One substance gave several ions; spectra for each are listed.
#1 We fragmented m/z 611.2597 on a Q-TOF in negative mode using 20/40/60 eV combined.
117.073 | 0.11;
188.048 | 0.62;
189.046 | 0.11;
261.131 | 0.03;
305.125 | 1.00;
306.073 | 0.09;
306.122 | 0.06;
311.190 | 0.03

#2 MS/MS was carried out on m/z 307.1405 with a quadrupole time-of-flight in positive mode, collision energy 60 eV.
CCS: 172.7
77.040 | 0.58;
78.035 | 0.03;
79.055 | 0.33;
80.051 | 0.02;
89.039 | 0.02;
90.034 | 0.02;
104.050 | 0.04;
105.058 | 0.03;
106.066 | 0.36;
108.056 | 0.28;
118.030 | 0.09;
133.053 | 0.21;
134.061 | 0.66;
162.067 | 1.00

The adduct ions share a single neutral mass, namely 306.1335 from 611.2597 as [2M-H]-; 306.1332 from 307.1405 as [M+H]+.
Molecular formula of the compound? C14H18N4O4
Note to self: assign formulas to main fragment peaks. from the [M+H]+ precursor, 162.067 C8H8N3O+, 108.056 C5H6N3+, 78.035 C5H4N+
Connectivity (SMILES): Cc1[nH]c2ccnn2c(=O)c1CC(=O)NC(C(=O)O)C(C)C
